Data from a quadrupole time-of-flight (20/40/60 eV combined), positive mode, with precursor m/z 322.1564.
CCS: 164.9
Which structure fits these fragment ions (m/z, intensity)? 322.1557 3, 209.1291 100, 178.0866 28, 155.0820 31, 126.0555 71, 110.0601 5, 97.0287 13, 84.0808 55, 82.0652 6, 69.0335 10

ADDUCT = [M+H]+
FORMULA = C16H20FN3O3
SMILES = c1cnc(OC2CCCN(C(=O)C3(C(=O)NC)CC3)C2)c(F)c1
NAME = 1-{3-[(3-fluoropyridin-2-yl)oxy]piperidine-1-carbonyl}-N-methylcyclopropane-1-carboxamide
